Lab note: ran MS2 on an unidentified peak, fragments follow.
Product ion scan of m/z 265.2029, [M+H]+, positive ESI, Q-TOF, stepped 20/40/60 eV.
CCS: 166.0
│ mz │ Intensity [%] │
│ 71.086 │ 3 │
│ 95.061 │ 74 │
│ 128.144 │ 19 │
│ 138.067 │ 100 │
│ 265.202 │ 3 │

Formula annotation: C14H24N4O. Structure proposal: c1cn(C)c(CNC(=O)N(C2CC2)C(C)C(C)C)n1.
